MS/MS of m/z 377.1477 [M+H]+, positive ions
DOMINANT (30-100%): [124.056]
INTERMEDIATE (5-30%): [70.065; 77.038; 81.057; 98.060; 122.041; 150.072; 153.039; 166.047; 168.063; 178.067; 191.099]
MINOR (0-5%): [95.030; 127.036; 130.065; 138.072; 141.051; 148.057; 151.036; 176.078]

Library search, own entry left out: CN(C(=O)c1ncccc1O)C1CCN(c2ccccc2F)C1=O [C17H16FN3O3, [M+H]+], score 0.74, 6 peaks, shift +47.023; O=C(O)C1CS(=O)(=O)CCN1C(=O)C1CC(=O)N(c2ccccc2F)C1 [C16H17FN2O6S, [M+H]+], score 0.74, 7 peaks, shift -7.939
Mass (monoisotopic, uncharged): 376.1399
Possible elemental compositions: C20H19F3N2O2 (+1.5 ppm), C13H25FO11 (+6.2 ppm), C11H21FN10S2 (+7.5 ppm), C15H17F5N6 (-8.1 ppm); 113 CHNOPSFCl formulas within 10 ppm
Proposed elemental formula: C20H19F3N2O2
For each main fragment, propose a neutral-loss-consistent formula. 178.067 C10H9FNO+; 124.056 C7H7FN+; 77.038 C6H5+
Substructure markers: 77.038 = phenyl, 70.065 = pyrrolinium (proline/pyrrolidine immonium)
functional_groups: lactam, tertiary amine, benzene ring, morpholine, aryl fluoride
Top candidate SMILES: O=C1C(N2CCOC(c3ccc(F)c(F)c3)C2)CCN1c1ccccc1F
Any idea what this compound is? 3-[2-(3,4-difluorophenyl)morpholin-4-yl]-1-(2-fluorophenyl)pyrrolidin-2-one
Instrument: Bruker timsTOF Pro 2
Which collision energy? 60 eV
CCS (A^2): 190.0
